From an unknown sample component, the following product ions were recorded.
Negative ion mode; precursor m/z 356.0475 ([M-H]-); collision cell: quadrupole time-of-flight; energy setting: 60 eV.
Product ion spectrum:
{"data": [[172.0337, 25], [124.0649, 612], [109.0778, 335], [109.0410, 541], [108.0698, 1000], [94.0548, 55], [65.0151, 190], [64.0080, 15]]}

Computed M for [M-H]-: 356.0475 + 1.0073 = 357.0548
Searched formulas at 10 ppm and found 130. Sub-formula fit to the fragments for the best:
C17H13Cl2N5 -0.1 ppm, 100%
C13H16N3O5PS -0.1 ppm, 100%
C14H16ClN3O4S -0.6 ppm, 100%
C11H11N5O9 -2.5 ppm, 100%
Equal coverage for C14H16ClN3O4S and C17H13Cl2N5 in the MS/MS; the formula we report is C14H16ClN3O4S (-0.6 ppm, RDBE 8).
Identify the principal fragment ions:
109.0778 C6H9N2-, loss of C8H6ClNO4S
108.0698 C6H8N2-, loss of C8H7ClNO4S
94.0548 C5H6N2-, loss of C9H9ClNO4S
65.0151 C3HN2-, loss of C11H14ClNO4S
Spectrum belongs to 2-chloro-4-methyl-5-[2-(propan-2-yl)-1H-imidazole-4-sulfonamido]benzoic acid (C14H16ClN3O4S); structure given as c1(S(=O)(=O)Nc2cc(C(=O)O)c(Cl)cc2C)c[nH]c(C(C)C)n1.
